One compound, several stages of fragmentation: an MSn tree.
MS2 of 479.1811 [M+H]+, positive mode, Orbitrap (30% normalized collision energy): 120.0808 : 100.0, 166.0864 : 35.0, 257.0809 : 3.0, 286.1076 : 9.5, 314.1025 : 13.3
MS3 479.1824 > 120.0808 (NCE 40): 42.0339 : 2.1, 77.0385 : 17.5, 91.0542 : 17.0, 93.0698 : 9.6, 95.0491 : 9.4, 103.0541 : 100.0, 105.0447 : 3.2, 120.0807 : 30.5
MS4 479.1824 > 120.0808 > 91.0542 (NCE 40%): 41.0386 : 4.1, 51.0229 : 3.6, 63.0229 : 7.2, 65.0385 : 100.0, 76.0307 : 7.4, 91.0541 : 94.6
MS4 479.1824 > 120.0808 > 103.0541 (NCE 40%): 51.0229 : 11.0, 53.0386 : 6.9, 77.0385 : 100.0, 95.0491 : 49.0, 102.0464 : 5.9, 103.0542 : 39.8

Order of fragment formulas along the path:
C26H27N2O7+ -(C18H17NO7)-> C8H10N+ -(CH3N)-> C7H7+
C26H27N2O7+ -(C18H17NO7)-> C8H10N+ -(H3N)-> C8H7+
Formula: C26H26N2O7
Smiles: O=C(COc1ccc2c3c(c(=O)oc2c1)CCCC3)NCC(=O)NC(Cc1ccccc1)C(=O)O
Name: EiM07-17378
